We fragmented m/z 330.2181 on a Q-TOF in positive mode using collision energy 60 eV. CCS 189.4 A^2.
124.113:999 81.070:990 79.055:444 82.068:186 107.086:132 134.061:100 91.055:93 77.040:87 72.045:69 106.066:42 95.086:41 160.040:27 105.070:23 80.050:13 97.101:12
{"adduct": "[M+H]+", "candidate_formulas": "C19H27N3O2 (+1.5 ppm), C17H26F3N3 (+8.9 ppm), C15H23N9 (+9.7 ppm); 19 CHNOPSFCl formulas within 10 ppm", "formula": "C19H27N3O2", "fragments": "124.113 C8H14N+; 81.070 C6H9+; 79.055 C6H7+", "smiles": "Cc1cc(NC(=O)C2CC3CCCCC3N2)ccc1C(=O)N(C)C"}
